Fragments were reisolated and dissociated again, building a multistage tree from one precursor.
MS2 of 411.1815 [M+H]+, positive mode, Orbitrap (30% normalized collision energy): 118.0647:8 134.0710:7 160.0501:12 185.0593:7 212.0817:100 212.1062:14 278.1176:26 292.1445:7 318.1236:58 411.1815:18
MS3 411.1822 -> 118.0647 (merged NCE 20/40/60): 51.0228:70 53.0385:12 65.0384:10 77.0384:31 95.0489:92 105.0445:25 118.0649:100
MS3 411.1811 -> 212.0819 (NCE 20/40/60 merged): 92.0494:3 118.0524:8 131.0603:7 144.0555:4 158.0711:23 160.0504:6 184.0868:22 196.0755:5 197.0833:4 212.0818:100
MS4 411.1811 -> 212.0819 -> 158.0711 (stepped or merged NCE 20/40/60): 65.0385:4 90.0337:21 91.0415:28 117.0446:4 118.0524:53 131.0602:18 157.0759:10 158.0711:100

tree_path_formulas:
C25H23N4O2+ -(C17H15N3O2)-> C8H8N+
C25H23N4O2+ -(C13H13NO)-> C12H10N3O+ -(C3H2O)-> C9H8N3+
Question: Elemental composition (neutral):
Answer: C25H22N4O2
Question: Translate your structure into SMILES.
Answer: COc1ccccc1C1C(C(=O)Nc2ccccc2)=C(C)Nc2nc3ccccc3n21
Question: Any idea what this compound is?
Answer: 4-(2-methoxyphenyl)-2-methyl-N-phenyl-1,4-dihydropyrimido[1,2-a]benzimidazole-3-carboxamide
